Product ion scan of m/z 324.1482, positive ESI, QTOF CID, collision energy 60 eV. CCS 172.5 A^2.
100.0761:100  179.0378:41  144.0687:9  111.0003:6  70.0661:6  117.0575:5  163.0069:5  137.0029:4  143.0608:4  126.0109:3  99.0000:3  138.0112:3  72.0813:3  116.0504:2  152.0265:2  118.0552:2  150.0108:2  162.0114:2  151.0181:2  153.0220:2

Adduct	[M+H]+
Formula	C16H22ClN3O2
Precursor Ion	C16H23ClN3O2+
Diagnostic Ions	100.0761 = methylene-morpholinium
Smiles	COCCC1COCCN1Cc1nc2ccc(Cl)cc2n1C
